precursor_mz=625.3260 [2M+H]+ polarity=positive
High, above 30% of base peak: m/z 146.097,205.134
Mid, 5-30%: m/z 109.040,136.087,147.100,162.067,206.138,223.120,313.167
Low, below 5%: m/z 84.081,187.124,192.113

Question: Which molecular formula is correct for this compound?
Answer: C17H20N4O2
Question: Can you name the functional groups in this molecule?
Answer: amide; lactam; benzene ring; pyrazole
Question: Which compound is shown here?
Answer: N,3-dimethyl-N-(2-oxo-1-phenylpiperidin-3-yl)-1H-pyrazole-5-carboxamide
Question: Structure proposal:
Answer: Cc1cc(C(=O)N(C)C2CCCN(c3ccccc3)C2=O)[nH]n1
Question: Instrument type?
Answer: Bruker timsTOF Pro 2
Question: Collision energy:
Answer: 60 eV
Question: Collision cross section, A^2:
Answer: 247.8
